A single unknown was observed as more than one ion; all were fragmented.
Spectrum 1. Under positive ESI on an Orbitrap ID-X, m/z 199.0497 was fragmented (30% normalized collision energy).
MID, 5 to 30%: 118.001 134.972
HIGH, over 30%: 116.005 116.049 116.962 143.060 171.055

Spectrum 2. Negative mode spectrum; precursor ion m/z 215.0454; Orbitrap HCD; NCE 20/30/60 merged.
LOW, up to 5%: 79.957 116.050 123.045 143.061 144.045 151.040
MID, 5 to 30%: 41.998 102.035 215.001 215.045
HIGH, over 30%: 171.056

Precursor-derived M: 216.0530 from 199.0497 as [M+H-H2O]+, 216.0527 from 215.0454 as [M-H]-.
Based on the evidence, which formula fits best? C11H8N2O3. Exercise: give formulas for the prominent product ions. from the [M+H-H2O]+ precursor, 171.055 C10H7N2O+; 143.060 C9H7N2+. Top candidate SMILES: c1cccnc1-c1ccc(C(=O)O)c(=O)[nH]1.
